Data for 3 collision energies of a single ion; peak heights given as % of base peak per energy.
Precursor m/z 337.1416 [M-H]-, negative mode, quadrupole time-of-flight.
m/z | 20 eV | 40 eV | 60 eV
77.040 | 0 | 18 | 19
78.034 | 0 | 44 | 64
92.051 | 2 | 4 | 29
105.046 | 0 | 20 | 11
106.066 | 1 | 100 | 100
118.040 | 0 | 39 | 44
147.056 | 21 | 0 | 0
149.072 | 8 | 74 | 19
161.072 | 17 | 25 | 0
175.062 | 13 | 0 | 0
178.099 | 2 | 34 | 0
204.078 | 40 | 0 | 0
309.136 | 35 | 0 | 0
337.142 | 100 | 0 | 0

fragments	204.078 C10H10N3O2-; 178.099 C9H12N3O-; 175.062 C8H7N4O-; 161.072 C9H9N2O-; 149.072 C8H9N2O-; 147.056 C8H7N2O-; 118.040 C6H4N3-; 105.046 C6H5N2-
formula	C17H18N6O2
smiles	O=C(CCNC(=O)Cn1nnc2ccccc21)NCc1cccnc1
name	3-[2-(1H-1,2,3-benzotriazol-1-yl)acetamido]-N-[(pyridin-3-yl)methyl]propanamide
